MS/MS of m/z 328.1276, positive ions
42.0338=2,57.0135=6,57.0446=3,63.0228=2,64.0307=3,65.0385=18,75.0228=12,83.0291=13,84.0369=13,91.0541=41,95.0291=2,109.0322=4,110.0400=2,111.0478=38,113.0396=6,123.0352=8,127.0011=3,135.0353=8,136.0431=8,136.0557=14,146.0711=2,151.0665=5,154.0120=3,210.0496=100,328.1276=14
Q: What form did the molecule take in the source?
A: [M+H]+
Q: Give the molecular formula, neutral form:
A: C18H18FN3S
Q: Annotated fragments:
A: 210.0496 C9H9FN3S+; 91.0541 C7H7+; 75.0228 C6H3+
Q: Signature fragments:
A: 91.0541 = benzyl/tropylium
Q: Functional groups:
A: thioether; benzene ring; aryl fluoride
Q: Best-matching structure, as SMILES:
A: Cc1nnc(SCCCc2ccccc2)n1-c1ccc(F)cc1
Q: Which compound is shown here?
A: 4-(4-fluorophenyl)-5-methyl-4H-1,2,4-triazol-3-yl 3-phenylpropyl sulfide
Q: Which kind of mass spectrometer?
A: Orbitrap ID-X, MSn scans merged into one pseudo-MS2
Q: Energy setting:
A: stepped or merged NCE 20/40/45/60
